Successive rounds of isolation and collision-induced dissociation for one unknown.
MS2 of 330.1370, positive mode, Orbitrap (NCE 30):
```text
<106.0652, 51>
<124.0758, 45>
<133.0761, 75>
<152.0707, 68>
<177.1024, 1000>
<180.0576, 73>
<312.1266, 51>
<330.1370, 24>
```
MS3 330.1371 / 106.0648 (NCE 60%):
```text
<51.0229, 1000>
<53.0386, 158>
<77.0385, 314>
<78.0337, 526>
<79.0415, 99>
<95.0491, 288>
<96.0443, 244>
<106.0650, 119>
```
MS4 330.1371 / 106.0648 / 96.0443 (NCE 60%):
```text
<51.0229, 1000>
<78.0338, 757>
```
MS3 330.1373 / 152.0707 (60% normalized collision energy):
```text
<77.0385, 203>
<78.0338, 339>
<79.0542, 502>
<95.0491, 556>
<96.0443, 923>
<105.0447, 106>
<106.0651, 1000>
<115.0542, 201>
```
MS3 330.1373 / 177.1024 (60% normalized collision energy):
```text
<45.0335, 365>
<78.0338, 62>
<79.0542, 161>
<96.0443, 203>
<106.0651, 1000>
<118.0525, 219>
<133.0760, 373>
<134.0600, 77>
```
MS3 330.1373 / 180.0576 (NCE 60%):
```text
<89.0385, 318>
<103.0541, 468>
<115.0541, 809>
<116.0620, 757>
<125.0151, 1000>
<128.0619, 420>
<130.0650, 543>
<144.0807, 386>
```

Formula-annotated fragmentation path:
C18H21ClN3O+, minus C11H13ClN2O gives C7H8N+
C18H21ClN3O+, minus C8H8ClN gives C10H13N2O+
C18H21ClN3O+, minus C8H10N2O gives C10H11ClN+
ADDUCT	[M+H]+
FORMULA	C18H20ClN3O
SMILES	CCc1cccnc1C(=O)N1CCNCC1c1cccc(Cl)c1
